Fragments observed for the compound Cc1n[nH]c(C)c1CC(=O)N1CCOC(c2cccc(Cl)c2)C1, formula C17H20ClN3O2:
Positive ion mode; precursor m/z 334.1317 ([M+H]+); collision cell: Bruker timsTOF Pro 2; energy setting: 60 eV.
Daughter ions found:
68.050 ... 151 = C4H6N+, 80.050 ... 26 = C5H6N+, 103.054 ... 30 = C8H7+, 108.045 ... 156 = C6H6NO+, 109.076 ... 999 = C6H9N2+, 118.066 ... 21 = C8H8N+, 119.073 ... 29 = C8H9N+, 125.016 ... 23 = C7H6Cl+, 130.065 ... 38 = C9H8N+, 137.071 ... 31 = C7H9N2O+
Ion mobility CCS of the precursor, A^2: 183.9
